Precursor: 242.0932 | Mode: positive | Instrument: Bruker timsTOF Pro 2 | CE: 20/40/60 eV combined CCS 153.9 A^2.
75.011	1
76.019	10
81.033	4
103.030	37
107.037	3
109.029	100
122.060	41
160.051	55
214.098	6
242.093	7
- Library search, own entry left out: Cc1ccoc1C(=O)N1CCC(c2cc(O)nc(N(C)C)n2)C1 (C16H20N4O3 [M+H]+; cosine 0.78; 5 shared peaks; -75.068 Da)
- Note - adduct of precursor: [M+H]+
- Formula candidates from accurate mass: C13H11N3O2 (+3.3 ppm), C8H11F4N3O (+8.7 ppm), C9H17ClFNO3 (-9.0 ppm); 14 CHNOPSFCl formulas within 10 ppm
- Which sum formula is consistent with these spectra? C13H11N3O2
- Parent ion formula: C13H12N3O2+
- Write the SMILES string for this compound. Cc1ccoc1C(=O)N(C)c1cc(C#N)ccn1
